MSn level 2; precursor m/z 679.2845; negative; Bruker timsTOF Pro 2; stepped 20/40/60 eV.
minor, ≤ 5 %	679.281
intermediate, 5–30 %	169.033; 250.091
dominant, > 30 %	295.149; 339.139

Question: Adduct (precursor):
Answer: [2M-H]-
Question: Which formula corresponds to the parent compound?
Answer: C16H24N2O4S
Question: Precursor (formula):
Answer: C32H47N4O8S2-
Question: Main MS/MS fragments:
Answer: 250.091 C13H16NO2S-; 169.033 C8H9O2S-
Question: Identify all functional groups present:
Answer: carboxylic acid, tertiary amine, sulfonamide, benzene ring, piperidine
Question: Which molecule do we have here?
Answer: 5-(dimethylamino)-1-(3,4-dimethylbenzenesulfonyl)piperidine-3-carboxylic acid
Question: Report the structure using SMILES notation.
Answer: Cc1ccc(S(=O)(=O)N2CC(C(=O)O)CC(N(C)C)C2)cc1C
